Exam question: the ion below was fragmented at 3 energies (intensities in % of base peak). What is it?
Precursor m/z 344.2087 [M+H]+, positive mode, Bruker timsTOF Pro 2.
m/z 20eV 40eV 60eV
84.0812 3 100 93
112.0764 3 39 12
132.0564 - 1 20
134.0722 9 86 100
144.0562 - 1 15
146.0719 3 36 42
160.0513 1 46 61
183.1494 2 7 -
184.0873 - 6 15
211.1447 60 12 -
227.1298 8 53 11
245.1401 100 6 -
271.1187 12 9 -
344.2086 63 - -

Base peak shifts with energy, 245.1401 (C13H17N4O+) first, then 134.0722 (C7H8N3+) at the top of the ramp.
Fragments: 271.1187 C14H15N4O2+, 245.1401 C13H17N4O+, 227.1298 C13H15N4+, 211.1447 C11H19N2O2+, 184.0873 C11H10N3+, 160.0513 C8H6N3O+, 146.0719 C8H8N3+, 144.0562 C8H6N3+
Formula: C18H25N5O2
Smiles: CC(C)CNC(=O)N1CCCC(C(=O)Nc2cccc3[nH]cnc23)C1
